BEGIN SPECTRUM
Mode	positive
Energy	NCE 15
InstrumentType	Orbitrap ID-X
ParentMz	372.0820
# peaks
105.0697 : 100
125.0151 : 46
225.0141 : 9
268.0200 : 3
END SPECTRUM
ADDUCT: [M+H]+
FORMULA: C20H18ClNO2S
PRECURSOR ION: C20H19ClNO2S+
SMILES: CC(NC(=O)c1sccc1OCc1ccc(Cl)cc1)c1ccccc1
